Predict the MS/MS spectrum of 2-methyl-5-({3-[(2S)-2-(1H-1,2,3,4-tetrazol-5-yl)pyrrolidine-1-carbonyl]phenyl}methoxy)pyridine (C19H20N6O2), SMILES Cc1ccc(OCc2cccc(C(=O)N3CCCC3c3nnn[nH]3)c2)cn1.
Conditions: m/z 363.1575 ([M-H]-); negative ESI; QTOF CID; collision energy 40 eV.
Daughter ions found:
MZ=107.0369|INT=5 "C4H3N4-"
MZ=108.0451|INT=100 "C6H6NO-"
MZ=255.1125|INT=15 "C15H15N2O2-"
Collision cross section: 186.8
